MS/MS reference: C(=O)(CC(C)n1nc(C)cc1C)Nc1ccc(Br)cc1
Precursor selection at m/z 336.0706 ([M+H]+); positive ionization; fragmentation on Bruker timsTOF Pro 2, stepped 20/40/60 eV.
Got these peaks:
69.0333 187 C4H5O+
91.0416 69 C6H5N+
93.0573 231 C6H7N+
97.0761 999 C5H9N2+
123.0921 201 C7H11N2+
165.1029 960 C9H13N2O+
169.9606 165 C6H5BrN+
240.0020 319 C10H11BrNO+
336.0708 179 C15H19BrN3O+
CCS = 174.7
